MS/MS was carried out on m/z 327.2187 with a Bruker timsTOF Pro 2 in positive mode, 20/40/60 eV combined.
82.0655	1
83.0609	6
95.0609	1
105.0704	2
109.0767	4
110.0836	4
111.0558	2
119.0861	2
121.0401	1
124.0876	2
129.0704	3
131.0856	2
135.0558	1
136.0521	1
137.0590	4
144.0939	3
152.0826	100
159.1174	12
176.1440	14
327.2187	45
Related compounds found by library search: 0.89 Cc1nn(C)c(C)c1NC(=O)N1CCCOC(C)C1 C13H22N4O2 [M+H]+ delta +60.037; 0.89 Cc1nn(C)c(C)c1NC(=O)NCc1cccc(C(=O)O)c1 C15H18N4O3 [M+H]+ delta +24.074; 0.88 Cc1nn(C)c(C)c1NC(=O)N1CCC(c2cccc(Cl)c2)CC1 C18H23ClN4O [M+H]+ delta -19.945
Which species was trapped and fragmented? [M+H]+
Formula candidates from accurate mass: C19H26N4O (+2.3 ppm), C15H31FO6 (+2.9 ppm), C13H28F2N4O3 (-4.7 ppm), C15H32ClFN2O2 (-6.8 ppm); 20 CHNOPSFCl formulas within 10 ppm
Determine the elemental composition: C19H26N4O
SMILES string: Cc1ccc(C)c(C2CCCN2C(=O)Nc2c(C)nn(C)c2C)c1
